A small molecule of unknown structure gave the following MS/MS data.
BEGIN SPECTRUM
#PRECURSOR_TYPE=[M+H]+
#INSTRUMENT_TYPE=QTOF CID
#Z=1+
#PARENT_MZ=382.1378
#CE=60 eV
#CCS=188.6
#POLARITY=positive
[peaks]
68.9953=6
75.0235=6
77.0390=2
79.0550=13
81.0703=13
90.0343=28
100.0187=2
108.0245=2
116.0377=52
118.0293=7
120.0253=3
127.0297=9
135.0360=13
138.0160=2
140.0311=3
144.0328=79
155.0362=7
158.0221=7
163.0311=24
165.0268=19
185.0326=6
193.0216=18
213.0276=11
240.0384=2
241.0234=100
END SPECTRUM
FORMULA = C18H18F3N3O3
GROUPS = amide; benzene ring; morpholine; trifluoromethyl
SMILES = O=C(c1cccc(-c2noc(C(F)(F)F)n2)c1)N1CCOC2(CCCC2)C1
